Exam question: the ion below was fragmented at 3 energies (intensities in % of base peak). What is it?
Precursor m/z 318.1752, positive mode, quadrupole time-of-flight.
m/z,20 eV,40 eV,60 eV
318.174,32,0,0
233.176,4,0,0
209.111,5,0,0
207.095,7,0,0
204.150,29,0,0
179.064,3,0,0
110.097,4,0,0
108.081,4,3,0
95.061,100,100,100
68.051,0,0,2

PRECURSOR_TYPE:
[M+H]+
Which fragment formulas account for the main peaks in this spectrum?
204.150 C12H18N3+; 95.061 C5H7N2+
Suggest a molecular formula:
C16H23N5S
Give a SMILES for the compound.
s1ccnc1CN(Cc1cnn(C)c1)C1CC12CCNCC2
